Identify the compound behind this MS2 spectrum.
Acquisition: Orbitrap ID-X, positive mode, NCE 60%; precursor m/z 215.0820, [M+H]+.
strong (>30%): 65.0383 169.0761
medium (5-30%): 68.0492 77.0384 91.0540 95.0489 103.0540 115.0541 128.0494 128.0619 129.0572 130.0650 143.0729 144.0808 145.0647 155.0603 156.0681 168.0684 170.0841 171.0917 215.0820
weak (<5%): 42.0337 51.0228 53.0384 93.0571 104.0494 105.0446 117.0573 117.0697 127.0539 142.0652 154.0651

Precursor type [M+H]+; M(neutral) = 215.0820 - 1.0073 = 214.0747 Da.
With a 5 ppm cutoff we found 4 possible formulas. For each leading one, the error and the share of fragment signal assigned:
C7H13F3N2S -2.0 ppm, 7%
C6H16Cl2N4 -2.2 ppm, 0%
C12H10N2O2 +2.3 ppm, 100%
C9H11FN2O3 -3.0 ppm, 37%
Fragment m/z 169.0761 (C11H9N2+) is derivable from C12H10N2O2 only; C9H11FN2O3 lacks the atoms for it.
C12H10N2O2 explains the most fragment signal, so it is taken as the formula (+2.3 ppm, 9 rings plus double bonds).
Interpreting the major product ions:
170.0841 C11H10N2+, loss of CHO2
169.0761 C11H9N2+, loss of formic acid (or H2O + CO) (CH2O2)
168.0684 C11H8N2+, loss of CH3O2
156.0681 C10H8N2+, loss of C2H3O2
155.0603 C10H7N2+, loss of C2H4O2
95.0489 C6H7O+, loss of C6H4N2O
77.0384 C6H5+, loss of C6H6N2O2; phenyl
Substructures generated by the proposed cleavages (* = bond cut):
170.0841 *c1ccc(-c2ccc(C)nn2)cc1
169.0761 *c1ccc(-c2ccc(C)nn2)cc1
168.0684 *c1ccc(-c2ccc(C)nn2)cc1
156.0681 *c1ccc(-c2ccc(*)nn2)cc1
Identification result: 4-(6-METHYLPYRIDAZIN-3-YL)BENZOIC ACID (C12H10N2O2) with SMILES Cc1ccc(-c2ccc(C(=O)O)cc2)nn1.
